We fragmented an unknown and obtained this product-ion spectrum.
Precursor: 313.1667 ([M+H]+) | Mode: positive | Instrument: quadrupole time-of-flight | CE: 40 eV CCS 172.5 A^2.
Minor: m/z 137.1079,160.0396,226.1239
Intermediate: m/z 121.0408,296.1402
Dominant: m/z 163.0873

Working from [M+H]+: M = 313.1667 - 1.0073 = 312.1594 Da.
Of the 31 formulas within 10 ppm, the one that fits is C17H20N4O2 (+2.6 ppm, RDBE 10).
Proposed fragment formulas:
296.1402 C17H18N3O2+, loss of ammonia (H3N)
163.0873 C9H11N2O+, loss of C8H10N2O
121.0408 C6H5N2O+, loss of C11H16N2O
All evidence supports C17H20N4O2 with the connectivity Cc1ccc(C(N)=O)cc1NC(=O)c1cnn2c1CC(C)CC2.
